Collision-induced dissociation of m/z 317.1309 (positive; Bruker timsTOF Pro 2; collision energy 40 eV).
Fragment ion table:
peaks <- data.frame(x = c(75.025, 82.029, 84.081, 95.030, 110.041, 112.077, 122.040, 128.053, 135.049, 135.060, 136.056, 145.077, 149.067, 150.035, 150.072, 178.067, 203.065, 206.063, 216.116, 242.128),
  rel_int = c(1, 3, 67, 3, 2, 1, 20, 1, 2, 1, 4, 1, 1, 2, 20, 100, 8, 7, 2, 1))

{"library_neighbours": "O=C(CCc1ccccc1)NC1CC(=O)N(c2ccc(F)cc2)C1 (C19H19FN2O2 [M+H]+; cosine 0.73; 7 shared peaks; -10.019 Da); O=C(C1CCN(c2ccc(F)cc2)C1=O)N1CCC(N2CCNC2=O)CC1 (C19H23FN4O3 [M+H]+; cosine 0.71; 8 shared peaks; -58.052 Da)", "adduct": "[M+H-H2O]+", "formula": "C17H19FN2O4", "fragments": "178.067 C10H9FNO+, 150.072 C9H9FN+, 84.081 C5H10N+", "groups": "carboxylic acid, amide, lactam, benzene ring, aryl fluoride", "name": "2-{N-cyclopropyl-1-[1-(4-fluorophenyl)-2-oxopyrrolidin-3-yl]formamido}propanoic acid", "smiles": "CC(C(=O)O)N(C(=O)C1CCN(c2ccc(F)cc2)C1=O)C1CC1"}
